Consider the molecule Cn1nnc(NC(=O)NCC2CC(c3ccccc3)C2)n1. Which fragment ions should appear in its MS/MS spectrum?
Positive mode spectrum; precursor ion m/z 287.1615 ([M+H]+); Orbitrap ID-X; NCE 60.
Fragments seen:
#m/z	RA	label
43.0290	2	CH3N2+
58.0397	4
65.0383	3	C5H5+
67.0539	7	C5H7+
72.0553	5
91.0538	100	C7H7+
100.0614	33	C2H6N5+
126.0406	9	C3H4N5O+
